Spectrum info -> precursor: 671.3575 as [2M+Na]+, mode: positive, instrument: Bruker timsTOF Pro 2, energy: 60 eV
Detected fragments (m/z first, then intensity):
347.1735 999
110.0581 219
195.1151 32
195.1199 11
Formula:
C20H24N2O2
Compound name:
N-[bis(3-methylphenyl)methyl]-2-(hydroxymethyl)azetidine-1-carboxamide
Canonical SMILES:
Cc1cccc(C(NC(=O)N2CCC2CO)c2cccc(C)c2)c1
